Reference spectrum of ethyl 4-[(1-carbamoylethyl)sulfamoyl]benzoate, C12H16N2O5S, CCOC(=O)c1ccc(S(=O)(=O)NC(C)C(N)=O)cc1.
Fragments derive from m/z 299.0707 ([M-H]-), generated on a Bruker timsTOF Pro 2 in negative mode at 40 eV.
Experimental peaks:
BIG PEAKS (30-100%) at m/z 91.0431, 135.0327, 149.0611 [C9H9O2-], 164.0722, 165.0563.
MID-SIZE PEAKS (5-30%) at m/z 92.0506, 136.0400, 207.0773.
CCS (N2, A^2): 170.9
